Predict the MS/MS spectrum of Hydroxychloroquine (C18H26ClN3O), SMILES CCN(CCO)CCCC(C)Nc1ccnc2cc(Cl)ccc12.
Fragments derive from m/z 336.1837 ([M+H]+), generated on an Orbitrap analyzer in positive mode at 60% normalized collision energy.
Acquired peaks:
69.0699:38 72.0808:13 102.0914:73 158.1542:21 179.0374:100 191.0374:63 205.0531:19 247.1001:51
